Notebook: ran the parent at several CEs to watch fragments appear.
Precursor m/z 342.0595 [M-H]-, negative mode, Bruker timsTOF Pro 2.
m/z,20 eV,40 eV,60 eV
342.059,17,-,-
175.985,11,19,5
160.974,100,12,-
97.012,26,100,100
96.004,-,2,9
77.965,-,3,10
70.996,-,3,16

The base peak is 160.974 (C5H5O2S2-) when the collision energy is low and 97.012 (C5H5S-) when it is high.
formula: C13H17N3O4S2
smiles: Cc1ccsc1S(=O)(=O)NC(C(=O)O)c1c(C)nn(C)c1C
